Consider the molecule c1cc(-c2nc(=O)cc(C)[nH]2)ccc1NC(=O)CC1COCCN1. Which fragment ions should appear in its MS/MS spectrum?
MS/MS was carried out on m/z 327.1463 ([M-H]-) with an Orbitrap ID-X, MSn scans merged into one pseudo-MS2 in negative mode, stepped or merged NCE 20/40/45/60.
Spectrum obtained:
1) 65.998 : 6 <C3NO->
2) 81.046 : 10 <C4H5N2->
3) 92.051 : 7 <C6H6N->
4) 107.025 : 14 <C5H3N2O->
5) 117.046 : 45
6) 200.083 : 100 <C11H10N3O->
7) 242.094 : 4 <C13H12N3O2->
8) 327.146 : 31 <C17H19N4O3->
